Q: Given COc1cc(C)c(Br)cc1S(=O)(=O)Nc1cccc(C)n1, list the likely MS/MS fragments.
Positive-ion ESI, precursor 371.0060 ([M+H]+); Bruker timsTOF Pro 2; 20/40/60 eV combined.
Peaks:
high (over 30%): 80.050 [C5H6N+],81.057,90.046 [C7H6+],91.054 [C7H7+],92.062 [C7H8+],108.069 [C6H8N2+],168.966 [C7H6Br+],371.007 [C14H16BrN2O3S+] | mid (5 to 30%): 89.039 [C7H5+],107.061 [C6H7N2+],108.057,120.058 [C8H8O+],198.973,199.982,262.938 [C8H8BrO3S+]
Collision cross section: 172.8
